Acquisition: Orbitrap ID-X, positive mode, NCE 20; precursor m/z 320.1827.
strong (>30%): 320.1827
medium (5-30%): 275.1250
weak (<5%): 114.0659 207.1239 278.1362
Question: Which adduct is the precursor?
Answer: [M+H]+
Question: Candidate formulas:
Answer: C14H29N3OS2 (+0.7 ppm), C14H21N7O2 (-0.8 ppm), C13H25N3O6 (+3.4 ppm), C9H24F3N7S (-3.7 ppm), C19H26FNS (-4.9 ppm); 10 CHNOPSFCl formulas within 5 ppm
Question: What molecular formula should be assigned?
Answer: C14H21N7O2
Question: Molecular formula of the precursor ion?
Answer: C14H22N7O2+
Question: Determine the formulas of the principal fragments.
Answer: 275.1250 C12H15N6O2+
Question: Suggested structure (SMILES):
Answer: CCCOc1ccc(Oc2nc(NCC)nc(N(C)C)n2)nn1
Question: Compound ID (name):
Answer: 4-N-ethyl-2-N,2-N-dimethyl-6-(6-propoxypyridazin-3-yl)oxy-1,3,5-triazine-2,4-diamine
